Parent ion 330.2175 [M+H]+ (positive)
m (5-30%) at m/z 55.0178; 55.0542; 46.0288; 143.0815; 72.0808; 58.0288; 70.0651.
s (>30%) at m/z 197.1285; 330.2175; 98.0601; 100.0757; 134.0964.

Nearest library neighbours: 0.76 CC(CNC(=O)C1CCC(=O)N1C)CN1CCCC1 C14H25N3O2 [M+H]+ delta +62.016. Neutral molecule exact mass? 329.2103. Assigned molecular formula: C19H27N3O2. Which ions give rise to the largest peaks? 197.1285 C10H17N2O2+; 134.0964 C9H12N+; 100.0757 C5H10NO+; 98.0601 C5H8NO+; 55.0178 C3H3O+. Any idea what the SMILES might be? c1ccc2c(c1)CN(C(CC)CNC(=O)C1CCCC(=O)N1)CC2. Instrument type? Orbitrap ID-X, MSn scans merged into one pseudo-MS2. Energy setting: stepped or merged NCE 20/30/40/60.
